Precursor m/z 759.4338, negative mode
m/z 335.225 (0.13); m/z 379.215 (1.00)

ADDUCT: [2M-H]-
NEUTRAL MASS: 380.2212
FORMULA: C22H28N4O2
SMILES: CC(C)(C)c1cc(N2CCN(CC=Cc3ccccc3)CC2)nc(C(=O)O)n1
INSTRUMENT: Bruker timsTOF Pro 2
COLLISION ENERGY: 40 eV
CCS: 276.8
